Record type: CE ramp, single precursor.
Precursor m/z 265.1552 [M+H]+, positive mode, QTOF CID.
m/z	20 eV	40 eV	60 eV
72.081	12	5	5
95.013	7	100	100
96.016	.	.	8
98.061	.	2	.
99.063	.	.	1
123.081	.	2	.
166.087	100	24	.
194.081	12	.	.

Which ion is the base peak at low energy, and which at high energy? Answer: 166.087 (C9H12NO2+) and 95.013 (C5H3O2+), respectively.
{"fragments": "194.081 C10H12NO3+, 166.087 C9H12NO2+, 95.013 C5H3O2+, 72.081 C4H10N+", "formula": "C14H20N2O3", "smiles": "CC(C)C(NC(=O)c1ccco1)C(=O)N1CCCC1", "name": "N-[(2S)-3-methyl-1-oxo-1-(pyrrolidin-1-yl)butan-2-yl]furan-2-carboxamide"}
